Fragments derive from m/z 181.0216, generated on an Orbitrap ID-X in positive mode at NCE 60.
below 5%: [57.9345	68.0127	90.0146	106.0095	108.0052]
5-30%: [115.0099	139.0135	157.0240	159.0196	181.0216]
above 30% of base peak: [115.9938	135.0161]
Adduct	[M+H]+
Neutral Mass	180.0147
Fragments	135.0161 C4H2F3N2+; 115.0099 C4HF2N2+
Formula	C5H3F3N2O2
Smiles	O=C(O)c1nc[nH]c1C(F)(F)F
